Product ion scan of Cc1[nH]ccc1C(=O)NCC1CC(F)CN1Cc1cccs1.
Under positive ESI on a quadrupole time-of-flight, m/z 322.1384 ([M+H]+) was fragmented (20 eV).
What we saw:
x=97.0114 y=0.29, x=108.0451 y=0.18, x=145.0778 y=0.24, x=178.0691 y=0.10, x=198.0754 y=0.07, x=204.0484 y=0.57, x=215.1018 y=0.39, x=322.1389 y=1.00
Collision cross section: 172.0
